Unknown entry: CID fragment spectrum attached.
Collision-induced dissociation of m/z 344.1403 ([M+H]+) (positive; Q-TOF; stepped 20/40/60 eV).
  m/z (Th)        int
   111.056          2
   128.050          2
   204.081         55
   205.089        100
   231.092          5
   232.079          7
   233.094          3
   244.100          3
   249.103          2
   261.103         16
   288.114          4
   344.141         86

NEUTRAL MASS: 343.1321
PRECURSOR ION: C21H18N3O2+
FRAGMENTS: 261.103 C17H13N2O+, 231.092 C16H11N2+, 205.089 C15H11N+, 204.081 C15H10N+
FORMULA: C21H17N3O2
RDBE: 15
GROUPS: amide; benzene ring; pyridine
NAME: N-[(5-methyl-1,2-oxazol-3-yl)methyl]-2-phenylquinoline-4-carboxamide
SMILES: C(=O)(NCc1cc(C)on1)c1cc(-c2ccccc2)nc2ccccc12
